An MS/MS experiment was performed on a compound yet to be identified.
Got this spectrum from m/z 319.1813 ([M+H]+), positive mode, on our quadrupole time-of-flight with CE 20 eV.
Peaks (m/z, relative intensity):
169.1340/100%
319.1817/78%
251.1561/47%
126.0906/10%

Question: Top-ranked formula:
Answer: C18H23FN2O2
Question: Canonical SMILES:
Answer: O=C(CCc1ccc(F)cc1)N1CCCN(C(=O)C2CC2)CC1
